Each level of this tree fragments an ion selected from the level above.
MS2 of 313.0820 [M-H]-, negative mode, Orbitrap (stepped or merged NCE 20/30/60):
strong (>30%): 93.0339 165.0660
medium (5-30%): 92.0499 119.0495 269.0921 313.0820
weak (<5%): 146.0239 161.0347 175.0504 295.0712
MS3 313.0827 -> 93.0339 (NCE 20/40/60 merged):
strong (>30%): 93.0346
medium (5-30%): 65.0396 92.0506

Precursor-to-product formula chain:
C16H13N2O5- -(C10H8N2O4)-> C6H5O-
Neutral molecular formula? C16H14N2O5. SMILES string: O=C(COc1ccccc1)NNC(=O)c1ccccc1C(=O)O.
